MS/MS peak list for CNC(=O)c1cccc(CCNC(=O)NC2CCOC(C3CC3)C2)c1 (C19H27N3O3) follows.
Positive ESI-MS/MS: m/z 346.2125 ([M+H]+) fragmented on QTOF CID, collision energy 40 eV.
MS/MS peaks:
79.0547 (100, C6H7+), 205.0976 (85, C11H13N2O2+), 162.0916 (77, C10H12NO+), 91.0546 (56, C7H7+), 105.0704 (33, C8H9+), 174.0554 (29, C10H8NO2+), 107.0858 (27, C8H11+), 77.0390 (25, C6H5+), 148.0759 (24, C9H10NO+), 81.0701 (22, C6H9+), 191.0816 (22, C10H11N2O2+), 131.0496 (19, C9H7O+)
